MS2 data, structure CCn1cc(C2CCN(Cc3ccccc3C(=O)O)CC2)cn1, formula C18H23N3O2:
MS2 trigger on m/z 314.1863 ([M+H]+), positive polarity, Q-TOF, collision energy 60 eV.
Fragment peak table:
productMz:77.039 intensity:82 ann:C6H5+ | productMz:79.055 intensity:59 ann:C6H7+ | productMz:84.082 intensity:3 ann:C5H10N+
productMz:91.055 intensity:30 ann:C7H7+ | productMz:95.061 intensity:5 ann:C5H7N2+ | productMz:105.034 intensity:3 ann:C7H5O+
productMz:107.051 intensity:24 ann:C7H7O+ | productMz:118.065 intensity:2 ann:C8H8N+ | productMz:119.051 intensity:10 ann:C8H7O+
productMz:123.092 intensity:8 ann:C7H11N2+ | productMz:133.029 intensity:18 ann:C8H5O2+ | productMz:135.045 intensity:100 ann:C8H7O2+
productMz:146.060 intensity:15 ann:C9H8NO+
CCS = 179.3
